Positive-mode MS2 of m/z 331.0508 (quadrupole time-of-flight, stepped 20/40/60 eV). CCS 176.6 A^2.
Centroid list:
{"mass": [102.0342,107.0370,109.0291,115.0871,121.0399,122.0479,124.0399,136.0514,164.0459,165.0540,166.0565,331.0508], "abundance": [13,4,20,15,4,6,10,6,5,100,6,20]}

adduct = [M+H]+
formula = C14H10N4O4S
smiles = Cc1occc1-c1nnc(NS(=O)(=O)c2cccc(C#N)c2)o1
